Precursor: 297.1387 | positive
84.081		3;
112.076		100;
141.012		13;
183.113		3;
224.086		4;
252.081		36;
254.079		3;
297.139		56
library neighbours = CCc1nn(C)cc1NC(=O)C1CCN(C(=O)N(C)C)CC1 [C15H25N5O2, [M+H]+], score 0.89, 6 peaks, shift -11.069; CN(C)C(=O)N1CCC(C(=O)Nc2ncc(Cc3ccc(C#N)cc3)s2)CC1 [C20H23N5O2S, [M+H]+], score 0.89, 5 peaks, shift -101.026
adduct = [M+H]+
formula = C13H20N4O2S
groups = amide; urea; piperidine
smiles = N(C)(C)C(=O)N1CCC(C(=O)Nc2cc(C)ns2)CC1
instrument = Bruker timsTOF Pro 2
collision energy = 20 eV
ccs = 165.9
